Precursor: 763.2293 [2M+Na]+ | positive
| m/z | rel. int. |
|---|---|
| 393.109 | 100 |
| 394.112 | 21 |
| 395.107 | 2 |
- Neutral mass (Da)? 370.1197
- Neutral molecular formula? C19H19ClN4O2
- Instrument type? Bruker timsTOF Pro 2
- Collision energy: 20 eV
- Collision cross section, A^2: 275.4
